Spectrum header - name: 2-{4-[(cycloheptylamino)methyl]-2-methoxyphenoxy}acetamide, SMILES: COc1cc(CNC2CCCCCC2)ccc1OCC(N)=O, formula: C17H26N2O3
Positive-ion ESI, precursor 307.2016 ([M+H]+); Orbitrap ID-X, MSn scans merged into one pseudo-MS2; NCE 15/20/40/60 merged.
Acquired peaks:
51.0229:4[C4H3+] 58.0286:6[C2H4NO+] 65.0385:6[C5H5+] 66.0463:21[C5H6+] 94.0412:28[C6H6O+] 122.0361:29[C7H6O2+] 137.0595:100[C8H9O2+] 194.0811:33[C10H12NO3+]
